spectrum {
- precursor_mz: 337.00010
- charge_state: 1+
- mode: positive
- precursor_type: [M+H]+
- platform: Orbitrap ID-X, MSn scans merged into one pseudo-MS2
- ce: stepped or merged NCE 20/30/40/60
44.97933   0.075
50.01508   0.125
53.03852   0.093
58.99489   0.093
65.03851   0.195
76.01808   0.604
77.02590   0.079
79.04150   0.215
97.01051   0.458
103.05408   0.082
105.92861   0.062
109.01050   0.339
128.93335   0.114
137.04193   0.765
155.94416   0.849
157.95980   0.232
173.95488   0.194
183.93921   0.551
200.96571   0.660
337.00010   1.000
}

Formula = C14H13BrN2OS
Smiles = O=C(NCC1(c2ccsc2)CC1)c1cncc(Br)c1
